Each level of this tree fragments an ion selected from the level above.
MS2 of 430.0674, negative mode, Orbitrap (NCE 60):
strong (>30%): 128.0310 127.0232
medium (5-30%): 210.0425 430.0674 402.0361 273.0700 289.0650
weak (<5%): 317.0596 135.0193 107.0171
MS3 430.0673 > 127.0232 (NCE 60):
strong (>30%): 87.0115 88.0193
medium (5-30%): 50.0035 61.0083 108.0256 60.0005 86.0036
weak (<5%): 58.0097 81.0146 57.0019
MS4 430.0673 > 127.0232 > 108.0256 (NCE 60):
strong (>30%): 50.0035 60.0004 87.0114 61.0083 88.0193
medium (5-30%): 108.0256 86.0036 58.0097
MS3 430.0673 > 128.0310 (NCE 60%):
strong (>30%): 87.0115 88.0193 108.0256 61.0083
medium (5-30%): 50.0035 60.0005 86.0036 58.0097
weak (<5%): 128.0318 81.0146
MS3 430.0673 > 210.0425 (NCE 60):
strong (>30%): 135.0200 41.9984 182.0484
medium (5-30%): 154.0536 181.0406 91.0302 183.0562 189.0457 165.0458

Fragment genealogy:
C20H14F2N3O4S- -(C14H10N2O4S)-> C6H4F2N-
C20H14F2N3O4S- -(C8H8F2NO2S)-> C12H6N2O2-
1. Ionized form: [M-H]-
2. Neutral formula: C20H15F2N3O4S
3. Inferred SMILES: CCN1C(=O)c2cc(S(=O)(=O)Nc3cc(F)ccc3F)ccc2Oc2cccnc21
